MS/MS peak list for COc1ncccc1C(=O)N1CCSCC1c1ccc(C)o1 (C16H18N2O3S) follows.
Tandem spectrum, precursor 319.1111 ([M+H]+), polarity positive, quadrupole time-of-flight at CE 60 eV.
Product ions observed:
[138.056, 0.029] <C7H8NO2+>
[136.040, 1.000] <C7H6NO2+>
[135.056, 0.285] <C7H7N2O+>
[122.024, 0.182] <C6H4NO2+>
[121.040, 0.105] <C6H5N2O+>
[111.027, 0.226] <C6H7S+>
[108.045, 0.289] <C6H6NO+>
[107.050, 0.082] <C7H7O+>
[106.029, 0.145] <C6H4NO+>
[95.050, 0.104] <C6H7O+>
[94.029, 0.159] <C5H4NO+>
[93.045, 0.057] <C5H5N2+>
[80.050, 0.234] <C5H6N+>
[79.055, 0.037] <C6H7+>
[78.035, 0.959] <C5H4N+>
[77.040, 0.123] <C6H5+>
CCS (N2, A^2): 170.6
